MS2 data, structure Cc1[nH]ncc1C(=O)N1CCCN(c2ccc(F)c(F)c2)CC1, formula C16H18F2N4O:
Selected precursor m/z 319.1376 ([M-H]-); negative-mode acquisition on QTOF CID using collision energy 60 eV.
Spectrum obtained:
154.048 35 C8H6F2N-
152.032 12 C8H4F2N-
128.032 100 C6H4F2N-
113.021 74 C6H3F2-
109.041 10 C5H5N2O-
93.015 25 C6H2F-
88.019 9 C6H2N-
81.046 36 C4H5N2-
